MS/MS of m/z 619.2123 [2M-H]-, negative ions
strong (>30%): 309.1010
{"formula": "C15H19ClN2O3", "instrument": "Bruker timsTOF Pro 2", "collision_energy": "20 eV", "ccs": "241.7"}
